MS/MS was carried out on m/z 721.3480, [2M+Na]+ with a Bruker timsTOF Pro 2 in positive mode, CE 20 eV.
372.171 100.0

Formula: C21H23N3O2
Rdbe: 12
